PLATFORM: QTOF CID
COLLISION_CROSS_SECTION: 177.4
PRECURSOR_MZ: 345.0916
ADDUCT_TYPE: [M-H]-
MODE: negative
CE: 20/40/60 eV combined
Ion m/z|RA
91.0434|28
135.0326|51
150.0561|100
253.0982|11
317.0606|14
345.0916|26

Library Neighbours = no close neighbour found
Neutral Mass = 346.0987
Formula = C17H18N2O4S
Fragments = 317.0606 C15H13N2O4S-, 135.0326 C7H5NO2-, 91.0434 C6H5N-
Neutral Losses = C2H4 (ethylene) to 317.0606
Smiles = COC(=O)c1ccc(S(=O)(=O)NC2(c3ccccc3)CCC2)cn1
Name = methyl 5-[(1-phenylcyclobutyl)sulfamoyl]pyridine-2-carboxylate
